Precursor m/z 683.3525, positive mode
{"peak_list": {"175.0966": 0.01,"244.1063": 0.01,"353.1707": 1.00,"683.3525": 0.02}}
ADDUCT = [2M+Na]+
NEUTRAL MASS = 330.1804
FORMULA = C16H22N6O2
RDBE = 9
SMILES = CC1Cc2c(C(=O)NCCn3cnnc3C3CC3)n[nH]c2C(C)O1
INSTRUMENT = Bruker timsTOF Pro 2
COLLISION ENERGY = stepped 20/40/60 eV
CCS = 257.7
